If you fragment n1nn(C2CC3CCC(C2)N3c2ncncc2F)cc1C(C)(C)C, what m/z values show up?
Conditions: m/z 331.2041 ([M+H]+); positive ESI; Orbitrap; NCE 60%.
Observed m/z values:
MZ	Relative intensity	Ion
206.109	25	C11H13FN3+
152.062	14	C7H7FN3+
126.046	23	C5H5FN3+
114.046	68	C4H5FN3+
95.049	11
93.070	88	C7H9+
91.054	40	C7H7+
67.054	100	C5H7+
